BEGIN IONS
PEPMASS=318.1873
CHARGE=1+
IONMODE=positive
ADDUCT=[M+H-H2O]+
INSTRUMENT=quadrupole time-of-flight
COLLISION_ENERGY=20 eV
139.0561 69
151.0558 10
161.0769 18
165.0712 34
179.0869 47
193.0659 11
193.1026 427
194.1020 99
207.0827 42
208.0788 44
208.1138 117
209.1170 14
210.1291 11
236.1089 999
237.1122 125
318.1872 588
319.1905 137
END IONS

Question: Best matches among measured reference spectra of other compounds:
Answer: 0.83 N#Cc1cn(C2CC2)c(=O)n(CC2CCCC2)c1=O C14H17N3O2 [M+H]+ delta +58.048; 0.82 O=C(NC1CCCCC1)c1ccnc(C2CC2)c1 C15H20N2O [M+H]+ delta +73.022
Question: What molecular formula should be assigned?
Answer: C19H26FNO3
Question: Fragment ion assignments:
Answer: 236.1089 C13H15FNO2+; 208.1138 C12H15FNO+; 193.1026 C12H14FO+; 179.0869 C11H12FO+; 139.0561 C8H8FO+
Question: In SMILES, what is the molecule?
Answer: COc1cccc(C2CCN(C(=O)CC(C)(O)C3CC3)CC2)c1F
